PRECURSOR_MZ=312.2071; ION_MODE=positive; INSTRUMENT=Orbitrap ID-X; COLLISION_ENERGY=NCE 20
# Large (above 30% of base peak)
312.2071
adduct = [M+H]+
neutral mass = 311.1998
candidate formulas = C19H25N3O (+0.2 ppm), C11H27ClFN7 (-0.7 ppm), C9H23F2N9O (+1.5 ppm), C11H29N5O3S (+2.3 ppm), C14H25F4N3 (+4.4 ppm); 6 CHNOPSFCl formulas within 5 ppm
formula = C19H25N3O
